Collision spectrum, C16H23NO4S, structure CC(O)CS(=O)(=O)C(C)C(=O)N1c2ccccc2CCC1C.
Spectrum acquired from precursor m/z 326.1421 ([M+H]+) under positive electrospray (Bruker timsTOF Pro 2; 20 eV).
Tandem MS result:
        Mass    Abundance   annotation
======================================
    308.1324          100  C16H22NO3S+
    203.1313           94    C13H17NO+
    326.1427           60  C16H24NO4S+
    148.1128           44     C10H14N+
    161.0269            6     C6H9O3S+
    202.1234            6    C13H16NO+
    266.0860            5  C13H16NO3S+
    188.1075            5    C12H14NO+
    254.0859            4  C12H16NO3S+
    284.0964            3  C13H18NO4S+
    147.1047            3     C10H13N+
    106.0658            3       C7H8N+
    174.1286            2     C12H16N+
